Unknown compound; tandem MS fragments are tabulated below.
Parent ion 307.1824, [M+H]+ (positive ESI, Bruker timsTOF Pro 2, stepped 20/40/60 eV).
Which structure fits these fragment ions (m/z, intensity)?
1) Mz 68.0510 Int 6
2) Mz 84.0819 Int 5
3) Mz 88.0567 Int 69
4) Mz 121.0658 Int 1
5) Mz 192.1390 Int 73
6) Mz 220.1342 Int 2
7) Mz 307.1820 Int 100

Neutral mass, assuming [M+H]+: 307.1824 - 1.0073 = 306.1751 Da.
17 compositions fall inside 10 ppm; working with C17H23FN2O2 (+2.5 ppm; RDBE 7).
Peak-by-peak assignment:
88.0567 C4H7FN+, loss of C13H17NO2
84.0819 C5H10N+, loss of C12H14FNO2; tetrahydropyridinium (piperidine type)
68.0510 C4H6N+, loss of C13H18FNO2
Assign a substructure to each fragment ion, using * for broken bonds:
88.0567 *C1CC(F)CN1
84.0819 *C1CCN(*)CC1
68.0510 *C1CNC(*)C1
The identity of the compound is COc1cccc(C2CCN(C(=O)C3CC(F)CN3)CC2)c1, formula C17H23FN2O2.
